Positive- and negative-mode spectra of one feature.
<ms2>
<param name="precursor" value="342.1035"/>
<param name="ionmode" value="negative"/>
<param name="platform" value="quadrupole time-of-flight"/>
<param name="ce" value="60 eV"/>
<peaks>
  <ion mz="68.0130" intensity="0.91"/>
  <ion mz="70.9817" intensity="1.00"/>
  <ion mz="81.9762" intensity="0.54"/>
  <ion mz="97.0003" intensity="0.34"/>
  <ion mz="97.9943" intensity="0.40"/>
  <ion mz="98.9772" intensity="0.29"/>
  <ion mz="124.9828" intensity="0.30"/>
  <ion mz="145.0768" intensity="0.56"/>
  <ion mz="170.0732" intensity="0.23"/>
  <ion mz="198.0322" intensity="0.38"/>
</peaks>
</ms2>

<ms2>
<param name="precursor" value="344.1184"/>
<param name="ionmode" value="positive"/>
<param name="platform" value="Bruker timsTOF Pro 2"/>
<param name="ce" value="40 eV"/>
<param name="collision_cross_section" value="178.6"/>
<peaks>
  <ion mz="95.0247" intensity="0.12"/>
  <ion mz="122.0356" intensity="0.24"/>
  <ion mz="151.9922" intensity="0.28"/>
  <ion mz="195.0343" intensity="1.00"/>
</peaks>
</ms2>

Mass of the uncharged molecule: 343.1108 from 342.1035 as [M-H]-; 343.1111 from 344.1184 as [M+H]+.
{"formula": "C16H17N5O2S", "fragments": "from the [M-H]- precursor, 145.0768 C9H9N2-; 97.9943 C3H2N2S-; 68.0130 C3H2NO-", "smiles": "CCc1ccccc1NC(=O)CN(C)c1nnc(-c2ccon2)s1"}
